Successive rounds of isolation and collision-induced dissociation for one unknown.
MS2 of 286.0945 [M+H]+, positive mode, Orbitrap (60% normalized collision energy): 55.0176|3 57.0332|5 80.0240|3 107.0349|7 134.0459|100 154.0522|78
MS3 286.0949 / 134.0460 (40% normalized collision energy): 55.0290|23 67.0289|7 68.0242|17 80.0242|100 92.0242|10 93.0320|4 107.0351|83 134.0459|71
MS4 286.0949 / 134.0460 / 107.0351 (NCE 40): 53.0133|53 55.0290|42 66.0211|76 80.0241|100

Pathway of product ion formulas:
C10H13FN5O4+, minus C5H9FO4 gives C5H4N5+, minus CHN gives C4H3N4+
formula	C10H12FN5O4
class	Purine nucleosides
name	Fludarabine
smiles	Nc1nc(F)nc2c1ncn2C1OC(CO)C(O)C1O
